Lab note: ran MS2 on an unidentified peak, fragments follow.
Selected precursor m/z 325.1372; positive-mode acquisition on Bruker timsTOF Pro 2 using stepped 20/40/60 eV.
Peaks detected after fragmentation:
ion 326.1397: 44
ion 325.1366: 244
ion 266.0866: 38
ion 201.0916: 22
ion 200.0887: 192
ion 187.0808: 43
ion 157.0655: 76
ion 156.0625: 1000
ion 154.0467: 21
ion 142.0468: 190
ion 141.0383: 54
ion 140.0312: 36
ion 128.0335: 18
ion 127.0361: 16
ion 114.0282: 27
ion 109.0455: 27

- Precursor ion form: [M+H]+
- Neutral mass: 324.1285
- Molecular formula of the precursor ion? C16H19F2N2O3+
- The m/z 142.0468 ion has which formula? C7H6F2N+
- Molecular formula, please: C16H18F2N2O3
- Rings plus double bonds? 8
- Contained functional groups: alcohol; aniline nitrogen; benzene ring; aryl fluoride
- Propose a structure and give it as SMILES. OCCCN(Cc1noc2c1COCC2)c1ccc(F)c(F)c1
